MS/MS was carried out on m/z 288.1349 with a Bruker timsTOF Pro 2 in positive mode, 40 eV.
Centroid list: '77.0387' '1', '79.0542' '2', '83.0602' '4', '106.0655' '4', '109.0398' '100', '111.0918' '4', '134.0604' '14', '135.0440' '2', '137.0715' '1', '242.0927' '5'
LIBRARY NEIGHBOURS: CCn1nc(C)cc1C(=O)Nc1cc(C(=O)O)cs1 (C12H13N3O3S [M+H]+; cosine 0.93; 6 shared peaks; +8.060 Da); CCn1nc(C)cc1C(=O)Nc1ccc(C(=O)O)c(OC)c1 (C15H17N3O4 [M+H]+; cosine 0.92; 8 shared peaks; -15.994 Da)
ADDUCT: [M+H]+
FORMULA: C15H17N3O3
GROUPS: carboxylic acid; amide; benzene ring; pyrazole
NAME: 4-(1-ethyl-3-methyl-1H-pyrazole-5-amido)-2-methylbenzoic acid
SMILES: CCn1nc(C)cc1C(=O)Nc1ccc(C(=O)O)c(C)c1
